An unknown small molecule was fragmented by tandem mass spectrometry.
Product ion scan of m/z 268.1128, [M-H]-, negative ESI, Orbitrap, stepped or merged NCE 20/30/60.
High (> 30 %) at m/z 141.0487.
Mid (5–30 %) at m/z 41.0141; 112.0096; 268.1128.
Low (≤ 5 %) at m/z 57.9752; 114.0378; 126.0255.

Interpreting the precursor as [M-H]- gives M = 268.1128 + 1.0073, i.e. 269.1201 Da.
Even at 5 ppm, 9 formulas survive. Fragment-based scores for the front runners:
C12H19N3O2S +1.0 ppm, 100%
C9H20FN3O3S -3.2 ppm, 100%
C7H20ClN7S +4.2 ppm, 100%
Product-ion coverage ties C12H19N3O2S with C7H20ClN7S; formula assigned as C12H19N3O2S (+1.0 ppm, RDBE 5).
Fragment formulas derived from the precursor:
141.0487 C6H9N2S-, loss of C6H9NO2
112.0096 C4H4N2S-, loss of C8H14NO2
41.0141 CHN2-, loss of C11H17NO2S
Pieces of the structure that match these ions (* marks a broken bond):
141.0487 *Nc1nc(CC)c(C)s1
112.0096 *Nc1nc(*)c(C)s1
Formula C12H19N3O2S - structure CCc1nc(NC(=O)NCC2CCCO2)sc1C.
